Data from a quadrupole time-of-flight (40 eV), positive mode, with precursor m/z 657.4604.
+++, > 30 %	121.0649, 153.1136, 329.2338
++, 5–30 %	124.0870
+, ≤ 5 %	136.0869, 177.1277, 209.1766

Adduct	[2M+H]+
Formula	C19H28N4O
Smiles	C1CCc2nnc(CNC(C)c3ccc(OC(C)(C)C)cc3)n2C1
